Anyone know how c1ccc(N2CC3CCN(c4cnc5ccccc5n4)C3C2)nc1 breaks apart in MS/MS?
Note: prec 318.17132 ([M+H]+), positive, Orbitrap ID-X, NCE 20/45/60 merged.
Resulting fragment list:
        mass          int   Annotation
--------------------------------------
    67.05417         0.07        C5H7+
    79.05418         0.07        C6H7+
   107.06038         0.14      C6H7N2+
   131.06043         0.04      C8H7N2+
   145.07614         0.05      C9H9N2+
   146.07130         0.06      C8H8N3+
   147.05543         0.04
   158.07126         0.04      C9H8N3+
   173.10749         0.21    C11H13N2+
   183.09206         0.04    C12H11N2+
   224.11847         0.46    C14H14N3+
   318.17095         1.00    C19H20N5+
